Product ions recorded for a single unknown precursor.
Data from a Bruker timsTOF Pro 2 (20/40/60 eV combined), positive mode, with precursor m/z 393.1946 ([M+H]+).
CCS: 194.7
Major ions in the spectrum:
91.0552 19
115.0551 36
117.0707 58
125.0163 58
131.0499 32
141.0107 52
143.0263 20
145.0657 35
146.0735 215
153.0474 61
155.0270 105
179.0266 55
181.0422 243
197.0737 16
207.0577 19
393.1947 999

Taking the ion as [M+H]+, the neutral mass is 393.1946 - 1.0073 = 392.1873 Da.
Of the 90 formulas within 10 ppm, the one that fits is C21H29ClN2O3 (+1.7 ppm, RDBE 8).
Fragment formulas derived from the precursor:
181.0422 C10H10ClO+, loss of C11H20N2O2
179.0266 C10H8ClO+, loss of C11H22N2O2
155.0270 C8H8ClO+, loss of C13H22N2O2
153.0474 C9H10Cl+, loss of C12H20N2O3
145.0657 C10H9O+, loss of C11H21ClN2O2
141.0107 C7H6ClO+, loss of C14H24N2O2
131.0499 C9H7O+, loss of C12H23ClN2O2
125.0163 C7H6Cl+, loss of C14H24N2O3; chlorobenzyl
Structure: C(c1cc(Cl)ccc1OCC1CCCO1)N1CCC(NC(=O)C2CC2)CC1 (C21H29ClN2O3).
